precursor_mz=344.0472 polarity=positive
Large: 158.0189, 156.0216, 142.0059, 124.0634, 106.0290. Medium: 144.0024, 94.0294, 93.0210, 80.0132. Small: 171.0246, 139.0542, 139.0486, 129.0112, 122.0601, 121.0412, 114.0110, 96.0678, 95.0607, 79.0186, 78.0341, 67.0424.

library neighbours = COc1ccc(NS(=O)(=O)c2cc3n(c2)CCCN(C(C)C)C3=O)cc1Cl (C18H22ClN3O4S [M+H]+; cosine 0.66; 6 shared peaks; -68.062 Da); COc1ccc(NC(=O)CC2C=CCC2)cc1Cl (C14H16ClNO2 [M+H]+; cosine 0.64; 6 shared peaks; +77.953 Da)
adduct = [M+H]+
formula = C13H14ClN3O4S
smiles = CNC(=O)c1cc(S(=O)(=O)Nc2ccc(OC)c(Cl)c2)c[nH]1
name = 4-[(3-chloro-4-methoxyphenyl)sulfamoyl]-N-methyl-1H-pyrrole-2-carboxamide
instrument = Bruker timsTOF Pro 2
collision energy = 40 eV
ccs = 177.4
